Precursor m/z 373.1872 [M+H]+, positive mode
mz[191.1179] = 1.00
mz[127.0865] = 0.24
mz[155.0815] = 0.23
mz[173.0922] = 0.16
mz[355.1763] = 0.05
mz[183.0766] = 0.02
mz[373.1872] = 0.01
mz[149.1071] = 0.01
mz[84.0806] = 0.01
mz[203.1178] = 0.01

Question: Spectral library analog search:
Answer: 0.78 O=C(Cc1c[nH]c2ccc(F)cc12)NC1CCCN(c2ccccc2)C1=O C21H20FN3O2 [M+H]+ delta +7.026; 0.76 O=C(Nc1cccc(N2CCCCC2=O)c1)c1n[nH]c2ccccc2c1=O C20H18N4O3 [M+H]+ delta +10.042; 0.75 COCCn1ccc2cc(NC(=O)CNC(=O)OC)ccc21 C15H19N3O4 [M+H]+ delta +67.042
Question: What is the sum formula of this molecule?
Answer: C19H24N4O4
Question: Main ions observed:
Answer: 355.1763 C19H23N4O3+, 191.1179 C11H15N2O+, 155.0815 C7H11N2O2+, 127.0865 C6H11N2O+
Question: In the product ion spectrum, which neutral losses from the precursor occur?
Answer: H2O (water) to 355.1763
Question: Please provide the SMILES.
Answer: CCC1(C)NC(=O)N(CC(=O)Nc2ccc3c(c2)CCCN3C(C)=O)C1=O
Question: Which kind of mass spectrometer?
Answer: Orbitrap ID-X
Question: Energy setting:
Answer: NCE 30%
